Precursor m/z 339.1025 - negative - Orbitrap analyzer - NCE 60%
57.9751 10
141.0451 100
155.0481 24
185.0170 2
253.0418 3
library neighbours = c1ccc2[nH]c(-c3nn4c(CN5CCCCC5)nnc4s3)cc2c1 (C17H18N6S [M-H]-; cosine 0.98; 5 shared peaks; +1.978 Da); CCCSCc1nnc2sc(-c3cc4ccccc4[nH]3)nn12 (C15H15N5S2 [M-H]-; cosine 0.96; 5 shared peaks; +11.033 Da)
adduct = [M-H]-
candidate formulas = C14H26FO2PS2 (+0.6 ppm), C13H22F2N2O2S2 (+2.1 ppm), C16H16N6OS (-2.5 ppm), C14H22ClFO6 (+2.6 ppm), C20H17FO4 (-3.9 ppm); 43 CHNOPSFCl formulas within 5 ppm
formula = C16H16N6OS
smiles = c1ccc2c(-c3nn4c(CN5CCOCC5)nnc4s3)c[nH]c2c1
